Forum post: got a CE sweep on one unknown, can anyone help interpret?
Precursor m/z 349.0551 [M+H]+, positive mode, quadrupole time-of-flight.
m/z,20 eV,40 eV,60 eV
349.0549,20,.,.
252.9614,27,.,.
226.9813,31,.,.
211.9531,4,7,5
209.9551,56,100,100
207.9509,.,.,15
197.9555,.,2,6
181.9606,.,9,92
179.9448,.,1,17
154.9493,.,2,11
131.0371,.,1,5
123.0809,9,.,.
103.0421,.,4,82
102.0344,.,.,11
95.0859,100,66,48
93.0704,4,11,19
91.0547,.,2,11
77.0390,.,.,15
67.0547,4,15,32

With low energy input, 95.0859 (C7H11+) is the prominent product ion; with high energy input, 209.9551 (C8H5BrNO+) is.
{"fragments": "252.9614 C9H6BrN2O2+; 226.9813 C8H8BrN2O+; 209.9551 C8H5BrNO+; 181.9606 C7H5BrN+; 179.9448 C7H3BrN+; 103.0421 C7H5N+; 102.0344 C7H4N+; 95.0859 C7H11+", "formula": "C16H17BrN2O2", "smiles": "O=C(NCc1nc2cc(Br)ccc2o1)C(C1CC1)C1CC1"}
